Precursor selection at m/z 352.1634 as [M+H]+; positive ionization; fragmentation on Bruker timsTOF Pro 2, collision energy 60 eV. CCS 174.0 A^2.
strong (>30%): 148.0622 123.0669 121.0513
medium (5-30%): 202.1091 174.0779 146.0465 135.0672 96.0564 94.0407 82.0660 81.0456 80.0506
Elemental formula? C16H17N9O
Putative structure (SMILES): Cn1ccc(-c2noc(C3CCN(c4ccc5nncn5n4)CC3)n2)n1
